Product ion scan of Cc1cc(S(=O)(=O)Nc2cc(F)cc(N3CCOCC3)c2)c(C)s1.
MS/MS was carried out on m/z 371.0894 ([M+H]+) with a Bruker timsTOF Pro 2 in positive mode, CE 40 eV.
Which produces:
mz,intensity
111.027,10
112.034,7
138.059,11
139.073,8
151.067,11
152.075,17
165.083,16
168.082,47
169.090,52
181.078,11
195.093,13
196.101,100
Ion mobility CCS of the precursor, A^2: 189.6
